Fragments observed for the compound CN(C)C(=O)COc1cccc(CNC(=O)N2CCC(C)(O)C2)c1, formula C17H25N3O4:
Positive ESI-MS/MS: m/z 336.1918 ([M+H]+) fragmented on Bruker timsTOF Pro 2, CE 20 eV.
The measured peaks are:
84.0810,31 C5H10N+|102.0925,100 C5H12NO+|192.1009,15 C11H14NO2+|235.1080,5 C12H15N2O3+
236.1150,3|318.1814,6 C17H24N3O3+|336.1892,3 C17H26N3O4+
Ion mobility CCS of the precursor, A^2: 174.1
